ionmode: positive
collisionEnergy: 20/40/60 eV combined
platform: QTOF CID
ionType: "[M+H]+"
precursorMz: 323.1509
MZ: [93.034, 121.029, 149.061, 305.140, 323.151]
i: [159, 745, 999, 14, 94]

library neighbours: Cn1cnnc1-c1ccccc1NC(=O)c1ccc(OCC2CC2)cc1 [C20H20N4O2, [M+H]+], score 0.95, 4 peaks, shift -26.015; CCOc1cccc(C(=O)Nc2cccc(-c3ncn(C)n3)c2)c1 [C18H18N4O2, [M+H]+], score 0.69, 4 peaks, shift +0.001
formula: C18H18N4O2
fragments: 149.061 C9H9O2+; 121.029 C7H5O2+; 93.034 C6H5O+
smiles: CCOc1ccc(C(=O)Nc2ccccc2-c2nncn2C)cc1
